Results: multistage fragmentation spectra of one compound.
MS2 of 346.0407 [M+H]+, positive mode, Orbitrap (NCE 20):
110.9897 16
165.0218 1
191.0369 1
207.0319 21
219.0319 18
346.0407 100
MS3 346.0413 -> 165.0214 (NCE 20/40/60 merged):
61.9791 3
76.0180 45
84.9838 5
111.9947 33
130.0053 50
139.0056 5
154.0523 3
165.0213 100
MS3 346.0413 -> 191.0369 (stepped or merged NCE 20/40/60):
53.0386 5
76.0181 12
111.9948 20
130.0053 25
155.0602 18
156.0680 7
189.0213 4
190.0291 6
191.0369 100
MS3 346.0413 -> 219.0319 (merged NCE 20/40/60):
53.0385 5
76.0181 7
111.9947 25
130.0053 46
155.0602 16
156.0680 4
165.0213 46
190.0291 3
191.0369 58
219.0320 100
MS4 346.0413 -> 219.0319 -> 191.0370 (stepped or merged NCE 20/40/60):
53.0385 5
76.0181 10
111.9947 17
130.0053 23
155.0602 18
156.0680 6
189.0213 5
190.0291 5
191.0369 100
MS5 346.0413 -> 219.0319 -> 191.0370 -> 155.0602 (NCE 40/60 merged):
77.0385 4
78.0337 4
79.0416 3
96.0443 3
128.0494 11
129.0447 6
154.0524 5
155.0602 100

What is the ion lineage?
C16H13ClN3O2S+ -(C8H7NO2S)-> C8H6ClN2+
C16H13ClN3O2S+ -(C6H5NO2S)-> C10H8ClN2+
C16H13ClN3O2S+ -(C5H5NOS)-> C11H8ClN2O+ -(CO)-> C10H8ClN2+ -(ClH)-> C10H7N2+
Formula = C16H12ClN3O2S
Smiles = O=C(c1ccsc1)N1CCc2nc3ccc(Cl)cn3c(=O)c2C1
